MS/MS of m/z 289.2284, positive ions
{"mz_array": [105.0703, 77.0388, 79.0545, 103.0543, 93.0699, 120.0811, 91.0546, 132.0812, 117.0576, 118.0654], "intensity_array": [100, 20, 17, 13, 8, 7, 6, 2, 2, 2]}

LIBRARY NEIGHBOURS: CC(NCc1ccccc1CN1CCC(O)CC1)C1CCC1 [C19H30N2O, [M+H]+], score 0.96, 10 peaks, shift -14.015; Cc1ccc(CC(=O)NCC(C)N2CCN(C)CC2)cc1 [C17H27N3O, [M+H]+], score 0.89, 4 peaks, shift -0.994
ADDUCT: [M+H]+
NEUTRAL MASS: 288.2202
CANDIDATE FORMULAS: C15H29FN2O2 (-0.6 ppm), C16H33O2P (-2.4 ppm), C17H33ClO (-3.0 ppm), C18H28N2O (+3.3 ppm), C11H25FN8 (+8.7 ppm); 6 CHNOPSFCl formulas within 10 ppm
FORMULA: C18H28N2O
FRAGMENTS: 120.0811 C8H10N+; 105.0703 C8H9+; 103.0543 C8H7+; 93.0699 C7H9+; 91.0546 C7H7+; 79.0545 C6H7+; 77.0388 C6H5+
SMILES: CC(NCc1ccccc1CN1CCC(O)CC1)C1CC1
INSTRUMENT: Bruker timsTOF Pro 2
COLLISION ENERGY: 60 eV
CCS: 169.1
